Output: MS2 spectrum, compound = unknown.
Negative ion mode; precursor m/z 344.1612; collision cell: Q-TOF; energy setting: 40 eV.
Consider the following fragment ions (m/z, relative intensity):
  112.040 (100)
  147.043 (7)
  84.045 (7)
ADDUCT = [M-H]-
FORMULA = C18H23N3O4
SMILES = CNC(=O)C1CC(=O)N(C2CN(C(=O)COc3ccc(C)cc3)C2)C1
NAME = N-methyl-1-{1-[2-(4-methylphenoxy)acetyl]azetidin-3-yl}-5-oxopyrrolidine-3-carboxamide
